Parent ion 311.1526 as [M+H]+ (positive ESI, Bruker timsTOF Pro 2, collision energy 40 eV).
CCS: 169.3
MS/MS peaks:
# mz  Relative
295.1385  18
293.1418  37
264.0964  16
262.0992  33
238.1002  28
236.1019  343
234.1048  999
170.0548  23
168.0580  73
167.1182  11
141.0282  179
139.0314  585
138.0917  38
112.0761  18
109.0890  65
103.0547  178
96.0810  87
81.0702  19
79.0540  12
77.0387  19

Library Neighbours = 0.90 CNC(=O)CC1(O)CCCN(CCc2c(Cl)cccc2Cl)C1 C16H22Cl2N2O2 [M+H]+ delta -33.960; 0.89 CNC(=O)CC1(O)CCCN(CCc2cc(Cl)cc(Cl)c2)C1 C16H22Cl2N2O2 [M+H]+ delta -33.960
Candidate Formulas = C9H23ClN8S (-0.5 ppm), C16H23ClN2O2 (+1.7 ppm), C13H24ClFN2O3 (-2.0 ppm); 32 CHNOPSFCl formulas within 10 ppm
Formula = C16H23ClN2O2
Name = 2-{1-[2-(3-chlorophenyl)ethyl]-3-hydroxypiperidin-3-yl}-N-methylacetamide
Smiles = CNC(=O)CC1(O)CCCN(CCc2cccc(Cl)c2)C1
